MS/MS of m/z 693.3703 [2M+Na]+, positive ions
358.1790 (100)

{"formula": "C19H26FNO3", "fragments": "358.1790 C19H26FNNaO3+", "instrument": "Bruker timsTOF Pro 2", "collision_energy": "40 eV", "ccs": "249.0"}
